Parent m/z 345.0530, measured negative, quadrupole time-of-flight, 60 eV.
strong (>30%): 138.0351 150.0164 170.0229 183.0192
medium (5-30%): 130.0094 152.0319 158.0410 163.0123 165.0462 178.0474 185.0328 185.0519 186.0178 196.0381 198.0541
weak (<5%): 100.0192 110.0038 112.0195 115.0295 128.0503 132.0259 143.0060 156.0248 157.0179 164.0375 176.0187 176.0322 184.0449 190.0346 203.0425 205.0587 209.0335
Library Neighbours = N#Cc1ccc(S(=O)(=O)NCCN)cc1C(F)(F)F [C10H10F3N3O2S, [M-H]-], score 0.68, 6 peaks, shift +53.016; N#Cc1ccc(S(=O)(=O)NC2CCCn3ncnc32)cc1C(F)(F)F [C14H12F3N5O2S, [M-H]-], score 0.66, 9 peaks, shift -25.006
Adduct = [M-H]-
Neutral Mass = 346.0599
Formula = C14H13F3N2O3S
Groups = amide; sulfone; nitrile; benzene ring; trifluoromethyl
Smiles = CC(C(=O)NC1CC1)S(=O)(=O)c1ccc(C#N)c(C(F)(F)F)c1
